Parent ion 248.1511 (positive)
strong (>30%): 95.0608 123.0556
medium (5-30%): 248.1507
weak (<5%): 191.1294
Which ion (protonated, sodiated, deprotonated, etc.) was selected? [M+H]+. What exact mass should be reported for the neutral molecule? 247.1433. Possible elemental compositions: C12H17N5O (+2.1 ppm), C10H22N3O2P (-4.6 ppm), C11H22ClN3O (-5.3 ppm), C11H21NO5 (+7.5 ppm); 7 CHNOPSFCl formulas within 10 ppm. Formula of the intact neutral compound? C12H17N5O. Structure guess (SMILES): Cc1c(C(=O)N(C)Cc2nccn2C)cnn1C. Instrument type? Bruker timsTOF Pro 2. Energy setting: 20 eV. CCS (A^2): 158.2.
